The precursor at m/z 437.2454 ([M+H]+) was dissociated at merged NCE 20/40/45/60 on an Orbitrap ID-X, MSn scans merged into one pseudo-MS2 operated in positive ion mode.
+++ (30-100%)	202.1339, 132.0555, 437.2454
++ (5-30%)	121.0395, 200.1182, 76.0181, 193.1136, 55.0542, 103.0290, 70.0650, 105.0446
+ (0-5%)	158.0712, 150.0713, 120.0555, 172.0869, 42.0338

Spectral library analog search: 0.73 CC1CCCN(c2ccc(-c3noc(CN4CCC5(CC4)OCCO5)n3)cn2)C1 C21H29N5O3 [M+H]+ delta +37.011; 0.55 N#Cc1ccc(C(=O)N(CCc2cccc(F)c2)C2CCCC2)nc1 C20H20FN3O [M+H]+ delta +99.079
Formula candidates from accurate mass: C24H29FN6O (-1.3 ppm), C21H38F2N2OS2 (-2.8 ppm), C26H38ClFS (+3.3 ppm), C12H32F3N10O2P (-4.2 ppm); 51 CHNOPSFCl formulas within 5 ppm
Best-fit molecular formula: C24H29FN6O
Compound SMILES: CC1CCN(c2ccc(-c3noc(CN4CCN(c5ccccc5F)CC4)n3)cn2)CC1
Which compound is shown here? 1-(2-fluorophenyl)-4-({3-[6-(4-methylpiperidin-1-yl)pyridin-3-yl]-1,2,4-oxadiazol-5-yl}methyl)piperazine
